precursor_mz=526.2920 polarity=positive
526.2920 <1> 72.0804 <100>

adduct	[M+H]+
formula	C30H35N7O2
smiles	C=CC(=O)Nc1cc(Nc2nccc(-c3cn(C4CC4)c4ccccc34)n2)c(OC)cc1N(C)CCN(C)C
name	Almonertinib
instrument	Orbitrap ID-X
collision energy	NCE 30%
